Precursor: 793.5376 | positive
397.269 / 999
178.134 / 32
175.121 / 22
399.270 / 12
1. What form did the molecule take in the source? [2M+H]+
2. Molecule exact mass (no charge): 396.2638
3. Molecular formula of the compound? C22H32N6O
4. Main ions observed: 397.269 C22H33N6O+, 178.134 C10H16N3+
5. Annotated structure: Cc1cc(N2CCCC(NC(=O)c3ccnc(N4CCCC(C)C4)c3)C2)n(C)n1
6. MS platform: Bruker timsTOF Pro 2
7. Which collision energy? 20/40/60 eV combined
8. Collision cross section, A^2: 286.3
